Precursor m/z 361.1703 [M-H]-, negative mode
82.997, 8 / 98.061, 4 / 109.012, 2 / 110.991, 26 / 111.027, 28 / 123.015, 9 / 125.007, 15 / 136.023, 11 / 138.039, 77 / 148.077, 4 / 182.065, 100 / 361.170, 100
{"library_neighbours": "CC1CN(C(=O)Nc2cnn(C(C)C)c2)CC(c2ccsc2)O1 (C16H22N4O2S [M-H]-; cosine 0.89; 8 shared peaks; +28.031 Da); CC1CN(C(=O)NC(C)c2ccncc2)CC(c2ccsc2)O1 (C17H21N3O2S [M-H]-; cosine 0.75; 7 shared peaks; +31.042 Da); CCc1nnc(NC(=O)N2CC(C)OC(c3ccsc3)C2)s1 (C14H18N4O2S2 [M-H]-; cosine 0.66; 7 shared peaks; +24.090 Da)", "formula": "C18H26N4O2S", "precursor_ion": "C18H25N4O2S-", "fragments": "182.065 C9H12NOS-, 138.039 C7H8NS-, 111.027 C6H7S-", "groups": "urea; morpholine; thiophene; pyrazole", "smiles": "CCC(C)n1ncc(NC(=O)N2CC(C)OC(c3ccsc3)C2)c1C", "instrument": "Bruker timsTOF Pro 2", "collision_energy": "20/40/60 eV combined", "ccs": "198.6"}
